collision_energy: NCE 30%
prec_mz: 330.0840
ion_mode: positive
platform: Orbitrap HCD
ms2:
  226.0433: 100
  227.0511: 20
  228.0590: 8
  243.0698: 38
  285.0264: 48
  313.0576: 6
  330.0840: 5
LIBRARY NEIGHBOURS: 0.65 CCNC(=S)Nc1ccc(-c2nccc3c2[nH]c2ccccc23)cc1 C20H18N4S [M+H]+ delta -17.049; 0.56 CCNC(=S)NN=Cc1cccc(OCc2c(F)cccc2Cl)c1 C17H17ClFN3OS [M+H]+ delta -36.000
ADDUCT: [M+H]+
FORMULA: C15H15N5S2
NEUTRAL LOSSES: C2H7N (dimethylamine or ethylamine) to 285.0264
GROUPS: benzene ring, thiophene, pyrimidine
SMILES: c1cccc(-c2csc3ncnc(NNC(=S)NCC)c23)c1
